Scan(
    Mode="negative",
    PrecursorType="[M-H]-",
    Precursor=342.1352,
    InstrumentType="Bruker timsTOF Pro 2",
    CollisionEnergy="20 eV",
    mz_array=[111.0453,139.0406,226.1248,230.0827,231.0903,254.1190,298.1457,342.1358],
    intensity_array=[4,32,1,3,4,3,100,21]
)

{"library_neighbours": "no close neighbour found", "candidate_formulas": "C11H23ClFN5O4 (+0.6 ppm), C19H21NO5 (+1.5 ppm), C9H20ClF2N9O (-6.6 ppm), C11H22FN3O8 (+9.9 ppm), C13H19F2N7S (+9.9 ppm); 54 CHNOPSFCl formulas within 10 ppm", "formula": "C19H21NO5", "groups": "carboxylic acid; amide; benzene ring; morpholine; furan", "smiles": "CCc1oc(C(=O)N2CC(C)OCC2c2ccccc2)cc1C(=O)O"}
